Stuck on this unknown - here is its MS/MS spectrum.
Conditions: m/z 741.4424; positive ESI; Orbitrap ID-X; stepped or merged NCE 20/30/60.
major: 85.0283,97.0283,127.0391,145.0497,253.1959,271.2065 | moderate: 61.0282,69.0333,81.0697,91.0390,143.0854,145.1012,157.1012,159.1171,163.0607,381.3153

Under [M+H-H2O]+, neutral M equals 741.4424 + 17.0033 = 758.4457 Da.
Neutral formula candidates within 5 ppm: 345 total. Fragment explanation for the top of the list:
C35H63ClN8O8 -0.1 ppm, 100%
C39H66O14 +0.6 ppm, 100%
C40H70O9S2 -0.6 ppm, 100%
Candidate C39H66O14 preferred (+0.6 ppm, RDBE 7); candidates such as C40H70O9S2 achieve the same coverage only with more heteroatom kinds.
Assigned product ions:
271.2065 C19H27O+, loss of C20H38O12
253.1959 C19H25+, loss of C20H40O13
145.0497 C6H9O4+, loss of C33H56O9
143.0854 C11H11+, loss of C28H54O13
127.0391 C6H7O3+, loss of C33H58O10
97.0283 C5H5O2+, loss of C34H60O11
91.0390 C3H7O3+, loss of C36H58O10
85.0283 C4H5O2+, loss of C35H60O11
81.0697 C6H9+, loss of C33H56O13
On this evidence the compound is Anemarrhenasaponin I (C39H66O14), SMILES CC(C)CCC1(O)OC2C(O)C3C4CCC5CC(OC6OC(CO)C(O)C(O)C6OC6OC(CO)C(O)C(O)C6O)CCC5(C)C4CCC3(C)C2C1C.
What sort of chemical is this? Lipids and lipid-like molecules / Steroids and steroid derivatives
